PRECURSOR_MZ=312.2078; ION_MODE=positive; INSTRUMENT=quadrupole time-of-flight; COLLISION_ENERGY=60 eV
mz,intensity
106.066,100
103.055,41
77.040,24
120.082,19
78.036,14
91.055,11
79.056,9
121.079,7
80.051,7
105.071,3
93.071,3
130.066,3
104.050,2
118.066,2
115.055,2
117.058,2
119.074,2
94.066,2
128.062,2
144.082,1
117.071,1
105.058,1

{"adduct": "[M+H]+", "candidate_formulas": "C19H25N3O (+2.4 ppm), C9H26FN9S (-3.4 ppm), C11H29N5O3S (+4.5 ppm), C14H31FNO3P (-6.5 ppm); 15 CHNOPSFCl formulas within 10 ppm", "formula": "C19H25N3O", "fragments": "120.082 C8H10N+; 106.066 C7H8N+; 103.055 C8H7+; 78.036 C5H4N+; 77.040 C6H5+", "groups": "secondary amine; tertiary amine; benzene ring; pyridine; morpholine", "smiles": "CC(NCC(c1ccccc1)N1CCOCC1)c1ccncc1"}
